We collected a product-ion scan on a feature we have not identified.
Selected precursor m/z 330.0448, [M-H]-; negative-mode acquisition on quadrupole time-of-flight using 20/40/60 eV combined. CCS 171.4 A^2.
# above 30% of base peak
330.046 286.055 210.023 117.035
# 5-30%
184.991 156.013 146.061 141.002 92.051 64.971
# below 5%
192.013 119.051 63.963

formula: C16H13NO5S
groups: carboxylic acid; sulfonamide; benzene ring; furan
smiles: O=C(O)c1cccc(S(=O)(=O)NCc2cc3ccccc3o2)c1
